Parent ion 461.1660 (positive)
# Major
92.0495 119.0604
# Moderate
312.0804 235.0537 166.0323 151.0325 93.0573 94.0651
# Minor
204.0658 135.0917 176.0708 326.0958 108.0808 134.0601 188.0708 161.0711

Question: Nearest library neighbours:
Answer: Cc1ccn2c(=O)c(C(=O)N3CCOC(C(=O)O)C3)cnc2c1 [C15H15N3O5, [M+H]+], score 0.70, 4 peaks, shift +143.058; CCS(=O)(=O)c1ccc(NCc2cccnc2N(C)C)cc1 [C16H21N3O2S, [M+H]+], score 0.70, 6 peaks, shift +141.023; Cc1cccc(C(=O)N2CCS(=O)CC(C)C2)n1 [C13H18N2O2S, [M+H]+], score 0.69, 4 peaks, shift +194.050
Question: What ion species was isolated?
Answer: [M+H]+
Question: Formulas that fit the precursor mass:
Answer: C14H27ClF2N8O3S (+0.8 ppm), C31H25O2P (-1.1 ppm), C13H26ClFN8O7 (-2.1 ppm), C23H18F2N8O (+3.4 ppm), C25H24N4O3S (+3.9 ppm); 140 CHNOPSFCl formulas within 5 ppm
Question: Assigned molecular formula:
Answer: C25H24N4O3S
Question: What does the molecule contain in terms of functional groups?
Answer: amide, lactam, methoxy, benzene ring, pyridine
Question: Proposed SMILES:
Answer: COc1ccc(N2C(=O)C(CC(=O)Nc3cccc(C)c3)N(Cc3ccncc3)C2=S)cc1
Question: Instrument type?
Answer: Orbitrap ID-X
Question: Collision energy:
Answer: NCE 45%
